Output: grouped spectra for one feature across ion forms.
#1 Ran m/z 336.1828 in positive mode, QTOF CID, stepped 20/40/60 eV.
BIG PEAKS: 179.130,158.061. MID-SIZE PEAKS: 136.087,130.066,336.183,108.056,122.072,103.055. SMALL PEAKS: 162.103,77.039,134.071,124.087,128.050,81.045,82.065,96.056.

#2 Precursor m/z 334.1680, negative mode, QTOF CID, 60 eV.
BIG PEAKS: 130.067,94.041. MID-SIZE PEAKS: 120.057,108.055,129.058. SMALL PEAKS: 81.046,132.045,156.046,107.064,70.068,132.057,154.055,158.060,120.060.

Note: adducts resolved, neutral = 335.1755 from 336.1828 as [M+H]+; 335.1753 from 334.1680 as [M-H]-.
Formula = C19H21N5O
Fragments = from the [M-H]- precursor, 130.067 C9H8N-, 129.058 C9H7N-, 120.057 C6H6N3-, 94.041 C4H4N3-, 81.046 C4H5N2-
Smiles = Cc1[nH]c2ccccc2c1C(=O)N1CCCN(c2cccnn2)CC1
